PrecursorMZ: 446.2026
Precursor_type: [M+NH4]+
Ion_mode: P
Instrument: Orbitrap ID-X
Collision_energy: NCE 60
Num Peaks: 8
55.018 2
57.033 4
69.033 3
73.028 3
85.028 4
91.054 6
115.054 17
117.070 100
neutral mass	428.1682
fragments	117.070 C9H9+; 115.054 C9H7+; 91.054 C7H7+
formula	C20H28O10
np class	Shikimates and Phenylpropanoids / Phenylpropanoids (C6-C3) / Cinnamic acids and derivatives
groups	alcohol; glycoside; benzene ring
smiles	OCC1OC(OCC2OC(OCC=Cc3ccccc3)C(O)C(O)C2O)C(O)C1O
name	Rosarin
main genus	Rhodiola
